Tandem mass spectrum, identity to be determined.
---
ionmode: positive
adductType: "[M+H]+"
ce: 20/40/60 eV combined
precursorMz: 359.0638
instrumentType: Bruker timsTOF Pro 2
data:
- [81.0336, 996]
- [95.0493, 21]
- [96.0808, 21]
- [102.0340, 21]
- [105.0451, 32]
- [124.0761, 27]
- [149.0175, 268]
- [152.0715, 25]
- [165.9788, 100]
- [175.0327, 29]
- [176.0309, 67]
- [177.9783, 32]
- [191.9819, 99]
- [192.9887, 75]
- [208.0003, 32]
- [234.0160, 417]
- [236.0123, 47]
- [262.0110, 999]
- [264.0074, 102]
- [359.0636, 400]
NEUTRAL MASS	358.0558
PRECURSOR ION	C16H15N4O2S2+
FRAGMENTS	262.0110 C11H8N3OS2+; 234.0160 C10H8N3S2+; 81.0336 C5H5O+
FORMULA	C16H14N4O2S2
RDBE	12
GROUPS	amide, thioether, benzene ring, furan, thiazole
SMILES	o1cccc1CNC(=O)C(C)Sc1nnc2sc3ccccc3n12
